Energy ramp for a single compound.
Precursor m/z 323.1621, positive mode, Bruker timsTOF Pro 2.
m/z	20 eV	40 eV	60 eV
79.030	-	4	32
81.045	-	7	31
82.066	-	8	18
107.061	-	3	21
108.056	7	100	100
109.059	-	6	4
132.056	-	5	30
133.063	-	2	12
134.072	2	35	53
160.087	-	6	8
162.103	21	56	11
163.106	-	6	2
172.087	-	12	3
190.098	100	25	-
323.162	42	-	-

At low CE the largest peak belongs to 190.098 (C10H12N3O+); by high CE, 108.056 (C5H6N3+) is largest.
{"adduct": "[M+H]+", "fragments": "190.098 C10H12N3O+; 172.087 C10H10N3+; 162.103 C9H12N3+; 134.072 C7H8N3+; 132.056 C7H6N3+; 108.056 C5H6N3+; 107.061 C6H7N2+; 82.066 C5H8N+", "formula": "C17H18N6O", "name": "N-(1H-indazol-5-yl)-1-(pyrazin-2-yl)piperidine-4-carboxamide", "smiles": "O=C(Nc1ccc2[nH]ncc2c1)C1CCN(c2cnccn2)CC1"}
